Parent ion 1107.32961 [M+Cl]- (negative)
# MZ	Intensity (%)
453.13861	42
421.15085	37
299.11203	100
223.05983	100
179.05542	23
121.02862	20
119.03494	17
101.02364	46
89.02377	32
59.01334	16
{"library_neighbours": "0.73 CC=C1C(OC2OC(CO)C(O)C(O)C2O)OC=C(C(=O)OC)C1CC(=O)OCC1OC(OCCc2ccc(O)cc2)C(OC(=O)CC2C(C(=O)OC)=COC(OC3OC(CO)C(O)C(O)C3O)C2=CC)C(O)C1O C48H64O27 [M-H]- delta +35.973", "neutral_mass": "1072.3635", "formula": "C48H64O27", "diagnostic_ions": "59.01334 = acetate or sugar cross-ring ion", "class": "Lipids and lipid-like molecules / Saccharolipids", "np_class": "Terpenoids; Monoterpenoids", "smiles": "O=C(OC)C1=COC(OC2OC(CO)C(O)C(O)C2O)C(=CC)C1CC(=O)OCC1OC(OCCc2ccc(OC(=O)CC3C(C(=O)OC)=COC(OC4OC(CO)C(O)C(O)C4O)C3=CC)cc2)C(O)C(O)C1O", "name": "GI-3", "instrument": "Orbitrap ID-X", "collision_energy": "30% (normalized)"}
